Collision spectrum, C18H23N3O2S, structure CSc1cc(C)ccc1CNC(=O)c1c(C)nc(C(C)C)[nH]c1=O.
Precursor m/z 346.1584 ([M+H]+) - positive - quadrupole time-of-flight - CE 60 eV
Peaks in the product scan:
151.058   26 (C9H11S+)
136.034   17 (C8H8S+)
135.026   15 (C8H7S+)
123.027   3 (C7H7S+)
119.085   4
118.078   8
117.070   11
115.054   7
111.027   4
107.086   48 (C8H11+)
105.070   100 (C8H9+)
103.055   14 (C8H7+)
97.011   3
91.055   33 (C7H7+)
79.055   20
77.039   17 (C6H5+)
Ion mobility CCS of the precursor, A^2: 189.6
